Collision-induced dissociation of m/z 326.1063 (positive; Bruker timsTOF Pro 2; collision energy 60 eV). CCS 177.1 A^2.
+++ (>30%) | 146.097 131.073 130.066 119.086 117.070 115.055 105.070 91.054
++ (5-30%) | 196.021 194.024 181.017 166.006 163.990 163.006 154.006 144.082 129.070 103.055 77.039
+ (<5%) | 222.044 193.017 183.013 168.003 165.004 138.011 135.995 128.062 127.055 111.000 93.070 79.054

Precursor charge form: [M+H]+
Chemical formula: C18H16ClN3O
Q: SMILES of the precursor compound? O=c1[nH]c(CN2CCc3ccccc3C2)nc2cc(Cl)ccc12
